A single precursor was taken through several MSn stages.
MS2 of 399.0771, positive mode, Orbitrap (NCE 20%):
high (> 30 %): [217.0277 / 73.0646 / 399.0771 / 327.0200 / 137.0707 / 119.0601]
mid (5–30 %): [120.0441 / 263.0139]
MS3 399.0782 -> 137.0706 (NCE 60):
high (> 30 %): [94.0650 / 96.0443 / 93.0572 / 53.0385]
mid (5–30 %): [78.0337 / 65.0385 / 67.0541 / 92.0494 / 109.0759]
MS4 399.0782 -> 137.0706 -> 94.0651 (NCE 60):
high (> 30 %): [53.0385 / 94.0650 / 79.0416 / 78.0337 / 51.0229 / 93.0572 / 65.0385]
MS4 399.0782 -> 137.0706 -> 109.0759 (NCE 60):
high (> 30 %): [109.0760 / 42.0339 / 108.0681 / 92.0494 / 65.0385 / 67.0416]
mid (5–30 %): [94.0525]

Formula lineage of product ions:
C17H20ClN2O5S+ -(C10H11ClO4S)-> C7H9N2O+ -(CHNO)-> C6H8N+
C17H20ClN2O5S+ -(C10H11ClO4S)-> C7H9N2O+ -(CO)-> C6H9N2+
Determine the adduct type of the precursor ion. [M+H]+. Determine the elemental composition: C17H19ClN2O5S. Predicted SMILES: COCC(C)Oc1ccc(Cl)cc1S(=O)(=O)NC(=O)c1ccnc(C)c1.
